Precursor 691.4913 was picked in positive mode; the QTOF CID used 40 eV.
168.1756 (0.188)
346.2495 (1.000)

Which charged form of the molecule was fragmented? [2M+H]+. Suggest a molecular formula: C20H31N3O2. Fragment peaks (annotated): 346.2495 C20H32N3O2+; 168.1756 C11H22N+. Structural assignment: N1(C(C)C(=O)Nc2cccc(C(=O)NC)c2)CCCC(C(C)C)CC1.
